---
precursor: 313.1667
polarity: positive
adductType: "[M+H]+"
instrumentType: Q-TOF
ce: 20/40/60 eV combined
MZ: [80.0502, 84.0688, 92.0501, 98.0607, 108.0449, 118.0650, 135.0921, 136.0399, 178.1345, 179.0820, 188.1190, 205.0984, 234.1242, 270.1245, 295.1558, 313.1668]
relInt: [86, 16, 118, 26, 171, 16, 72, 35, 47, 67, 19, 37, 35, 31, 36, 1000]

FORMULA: C17H20N4O2
SMILES: O=C(c1cc(C2CC2)no1)N1CCN(Cc2ccccn2)CC1
